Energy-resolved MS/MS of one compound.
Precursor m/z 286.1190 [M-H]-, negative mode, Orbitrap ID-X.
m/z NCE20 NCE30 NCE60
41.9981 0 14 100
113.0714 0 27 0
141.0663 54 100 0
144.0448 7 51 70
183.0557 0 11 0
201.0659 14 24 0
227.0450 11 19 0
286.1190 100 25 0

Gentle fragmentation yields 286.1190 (C15H16N3O3-) as the main ion, while stronger fragmentation makes 41.9981 (CNO-) the main ion.
fragments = 227.0450 C12H7N2O3-, 201.0659 C11H9N2O2-, 183.0557 C11H7N2O-, 144.0448 C9H6NO-, 141.0663 C6H9N2O2-, 113.0714 C5H9N2O-, 41.9981 CNO-
formula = C15H17N3O3
smiles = CC(C)NC(=O)CNC(=O)c1ccnc(-c2ccco2)c1
